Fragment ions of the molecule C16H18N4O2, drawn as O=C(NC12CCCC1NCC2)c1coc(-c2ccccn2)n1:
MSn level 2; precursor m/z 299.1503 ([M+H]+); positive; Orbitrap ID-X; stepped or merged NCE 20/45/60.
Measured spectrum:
mz=110.0962; abundance=100; assignment=C7H12N+ / mz=299.1503; abundance=95; assignment=C16H19N4O2+ / mz=81.0696; abundance=24; assignment=C6H9+ / mz=82.0648; abundance=22; assignment=C5H8N+ / mz=190.0611; abundance=15; assignment=C9H8N3O2+ / mz=108.0441; abundance=9; assignment=C6H6NO+ / mz=282.1240; abundance=8; assignment=C16H16N3O2+ / mz=69.0696; abundance=7; assignment=C5H9+ / mz=93.0696; abundance=6; assignment=C7H9+ / mz=67.0539; abundance=5; assignment=C5H7+ / mz=117.0445; abundance=4; assignment=C7H5N2+
